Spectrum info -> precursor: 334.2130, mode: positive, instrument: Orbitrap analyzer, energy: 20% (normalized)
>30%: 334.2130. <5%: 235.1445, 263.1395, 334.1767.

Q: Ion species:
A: [M+H]+
Q: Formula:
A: C18H27N3O3
Q: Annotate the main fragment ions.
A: 235.1445 C13H19N2O2+
Q: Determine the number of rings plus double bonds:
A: 7
Q: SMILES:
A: COc1c(C)cnc(CN2CCOC(C(=O)N3CCCC3)C2)c1C
Q: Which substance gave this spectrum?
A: 4-[(4-methoxy-3,5-dimethylpyridin-2-yl)methyl]-2-(pyrrolidine-1-carbonyl)morpholine
